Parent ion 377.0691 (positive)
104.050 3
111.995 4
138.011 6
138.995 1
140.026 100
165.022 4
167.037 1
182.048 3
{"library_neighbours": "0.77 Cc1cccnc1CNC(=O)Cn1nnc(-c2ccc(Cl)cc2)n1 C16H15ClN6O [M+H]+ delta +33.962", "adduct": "[M+H]+", "neutral_mass": "376.0606", "candidate_formulas": "C11H19ClF5O4P (-3.0 ppm), C16H14Cl2N6O (+3.2 ppm), C10H19F2N4O3PS2 (+3.7 ppm), C20H10F2N4S (+6.4 ppm); 180 CHNOPSFCl formulas within 10 ppm", "formula": "C16H14Cl2N6O", "fragments": "165.022 C8H6ClN2+; 140.026 C7H7ClN+; 138.011 C7H5ClN+; 111.995 C5H3ClN+; 104.050 C7H6N+", "smiles": "CC(NC(=O)Cn1nnc(-c2ccc(Cl)cc2)n1)c1ccc(Cl)cn1", "instrument": "Bruker timsTOF Pro 2", "collision_energy": "40 eV", "ccs": "191.6"}
